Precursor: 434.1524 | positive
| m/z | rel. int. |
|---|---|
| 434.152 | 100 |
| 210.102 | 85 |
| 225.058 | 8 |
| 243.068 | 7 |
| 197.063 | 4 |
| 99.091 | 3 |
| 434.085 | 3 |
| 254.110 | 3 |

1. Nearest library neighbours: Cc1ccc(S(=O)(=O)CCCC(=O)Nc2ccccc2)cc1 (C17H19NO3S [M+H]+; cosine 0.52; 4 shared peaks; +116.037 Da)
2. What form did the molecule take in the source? [M+H]+
3. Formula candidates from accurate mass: C18H26Cl2FN5O2 (+0.8 ppm), C14H21F2N9O3S (-1.1 ppm), C24H23N3O3S (-2.1 ppm), C22H17F2N7O (-2.6 ppm), C16H31Cl2FN3O3P (-3.0 ppm); 104 CHNOPSFCl formulas within 5 ppm
4. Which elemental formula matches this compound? C24H23N3O3S
5. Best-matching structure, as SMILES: Cc1ccc(S(=O)(=O)CCCC(=O)Nc2ccccc2-c2nc3ccccc3[nH]2)cc1
6. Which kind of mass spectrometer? Orbitrap ID-X
7. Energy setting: NCE 20
